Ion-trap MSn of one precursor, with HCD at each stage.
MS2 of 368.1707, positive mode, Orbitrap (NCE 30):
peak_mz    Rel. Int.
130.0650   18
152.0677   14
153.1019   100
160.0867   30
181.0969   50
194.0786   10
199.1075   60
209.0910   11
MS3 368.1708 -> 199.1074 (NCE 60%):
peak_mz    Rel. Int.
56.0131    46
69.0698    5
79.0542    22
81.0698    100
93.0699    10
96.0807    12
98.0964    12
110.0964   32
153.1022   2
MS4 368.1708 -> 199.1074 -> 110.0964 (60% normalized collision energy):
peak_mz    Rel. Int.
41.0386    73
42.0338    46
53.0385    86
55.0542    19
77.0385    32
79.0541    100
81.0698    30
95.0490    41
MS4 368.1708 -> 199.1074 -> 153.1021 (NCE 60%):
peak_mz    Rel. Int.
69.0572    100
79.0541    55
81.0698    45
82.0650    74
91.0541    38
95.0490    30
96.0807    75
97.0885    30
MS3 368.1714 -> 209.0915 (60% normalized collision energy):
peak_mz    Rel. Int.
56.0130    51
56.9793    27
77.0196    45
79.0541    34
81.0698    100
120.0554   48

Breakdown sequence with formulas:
C19H22N5O3+ -(C9H9N3)-> C10H13N2O3+
- Which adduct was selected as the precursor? [M+H]+
- Elemental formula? C19H21N5O3
- Putative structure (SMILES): n1cc(-c2cccc(NC(=O)CN3C(=O)NC4(CCCCC4)C3=O)c2)c[nH]1
